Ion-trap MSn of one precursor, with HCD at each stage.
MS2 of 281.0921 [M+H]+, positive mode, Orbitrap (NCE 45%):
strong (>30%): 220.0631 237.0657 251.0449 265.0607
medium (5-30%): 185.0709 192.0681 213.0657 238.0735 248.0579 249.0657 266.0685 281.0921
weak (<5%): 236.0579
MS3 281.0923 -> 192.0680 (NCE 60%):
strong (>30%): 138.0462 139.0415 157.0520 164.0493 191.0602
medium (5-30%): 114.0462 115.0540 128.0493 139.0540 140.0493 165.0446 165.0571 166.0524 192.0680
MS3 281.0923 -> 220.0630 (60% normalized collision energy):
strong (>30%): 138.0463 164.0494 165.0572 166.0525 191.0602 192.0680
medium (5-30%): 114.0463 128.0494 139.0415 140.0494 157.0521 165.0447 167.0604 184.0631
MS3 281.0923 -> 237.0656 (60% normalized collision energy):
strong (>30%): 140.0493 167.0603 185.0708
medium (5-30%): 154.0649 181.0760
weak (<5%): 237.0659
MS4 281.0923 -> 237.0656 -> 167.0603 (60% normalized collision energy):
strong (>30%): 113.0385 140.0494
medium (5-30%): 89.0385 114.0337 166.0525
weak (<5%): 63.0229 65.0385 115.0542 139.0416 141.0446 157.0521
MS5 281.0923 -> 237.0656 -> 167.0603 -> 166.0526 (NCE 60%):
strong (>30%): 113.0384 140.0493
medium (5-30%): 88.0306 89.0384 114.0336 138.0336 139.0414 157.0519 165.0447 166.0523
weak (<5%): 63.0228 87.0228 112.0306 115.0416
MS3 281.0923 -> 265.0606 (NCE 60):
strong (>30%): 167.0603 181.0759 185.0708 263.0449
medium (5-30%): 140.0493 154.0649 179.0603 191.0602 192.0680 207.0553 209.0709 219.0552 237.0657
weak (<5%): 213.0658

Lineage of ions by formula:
C16H13N2O3+ -(C3H5O3)-> C13H8N2+
C16H13N2O3+ -(C2H5O2)-> C14H8N2O+
C16H13N2O3+ -(C2H4O)-> C14H9N2O2+
C16H13N2O3+ -(CH4)-> C15H9N2O3+
FORMULA	C16H12N2O3
CLASS	Alkaloids and derivatives > Indolonaphthyridine alkaloids
NP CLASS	Alkaloids / Tryptophan alkaloids
NAME	4,5-DIMETHOXYCANTHIN-6-ONE
SMILES	COc1c(OC)c2nccc3c4ccccc4n(c1=O)c23
MAIN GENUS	Picrasma
